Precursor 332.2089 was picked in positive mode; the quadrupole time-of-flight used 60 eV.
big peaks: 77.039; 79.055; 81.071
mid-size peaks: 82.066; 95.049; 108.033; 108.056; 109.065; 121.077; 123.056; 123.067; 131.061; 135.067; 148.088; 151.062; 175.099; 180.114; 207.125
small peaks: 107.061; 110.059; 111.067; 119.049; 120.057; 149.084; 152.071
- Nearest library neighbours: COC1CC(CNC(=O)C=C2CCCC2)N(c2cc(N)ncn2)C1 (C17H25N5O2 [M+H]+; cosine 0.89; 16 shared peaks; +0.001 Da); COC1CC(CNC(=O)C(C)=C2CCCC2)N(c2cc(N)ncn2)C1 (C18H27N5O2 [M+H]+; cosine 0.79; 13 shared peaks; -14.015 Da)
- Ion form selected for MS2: [M+H]+
- Neutral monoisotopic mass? 331.2008
- Candidate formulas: C17H25N5O2 (+2.4 ppm), C16H30ClN3O2 (-3.1 ppm), C12H23F2N9 (-8.5 ppm); 17 CHNOPSFCl formulas within 10 ppm
- Deduce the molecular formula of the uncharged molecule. C17H25N5O2
- Annotate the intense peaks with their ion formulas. 180.114 C9H14N3O+; 135.067 C6H7N4+; 81.071 C6H9+; 79.055 C6H7+; 77.039 C6H5+
- Candidate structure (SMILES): COC1CC(CNC(=O)C(C)=C2CCC2)N(c2cc(N)ncn2)C1
